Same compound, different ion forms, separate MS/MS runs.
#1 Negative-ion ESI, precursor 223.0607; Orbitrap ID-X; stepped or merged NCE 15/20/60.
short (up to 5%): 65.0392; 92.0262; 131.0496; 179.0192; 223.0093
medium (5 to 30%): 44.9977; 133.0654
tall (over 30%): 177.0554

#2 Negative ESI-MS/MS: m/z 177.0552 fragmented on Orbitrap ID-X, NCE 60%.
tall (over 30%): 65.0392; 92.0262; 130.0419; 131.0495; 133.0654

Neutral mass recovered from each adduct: 178.0625 from 223.0607 as [M+HCOO]-, 178.0625 from 177.0552 as [M-H]-.
Which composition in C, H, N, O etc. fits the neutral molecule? C10H10O3. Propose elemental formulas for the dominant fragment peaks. from the [M-H]- precursor, 133.0654 C9H9O-, 131.0495 C9H7O-, 130.0419 C9H6O-, 92.0262 C6H4O-, 65.0392 C5H5-. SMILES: O=C(O)C1CC1c1cccc(O)c1.
